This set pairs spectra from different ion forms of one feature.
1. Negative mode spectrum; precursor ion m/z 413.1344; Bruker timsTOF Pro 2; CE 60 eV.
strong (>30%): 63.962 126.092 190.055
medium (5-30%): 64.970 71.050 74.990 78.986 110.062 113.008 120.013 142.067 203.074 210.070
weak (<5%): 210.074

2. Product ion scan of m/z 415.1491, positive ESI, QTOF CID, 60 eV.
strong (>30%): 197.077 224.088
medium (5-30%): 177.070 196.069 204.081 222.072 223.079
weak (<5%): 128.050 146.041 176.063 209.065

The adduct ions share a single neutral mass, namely 414.1417 from 413.1344 as [M-H]-; 414.1418 from 415.1491 as [M+H]+.
- What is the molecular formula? C22H23FN2O3S
- Annotate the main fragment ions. from the [M-H]- precursor, 190.055 C7H12NO3S-; 126.092 C7H12NO-; 120.013 C3H6NO2S-; 64.970 HO2S-; 63.962 O2S-
- Structure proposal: c1cc(-c2[nH]c3ccccc3c2CCC(=O)NC2CCS(=O)(=O)CC2)ccc1F
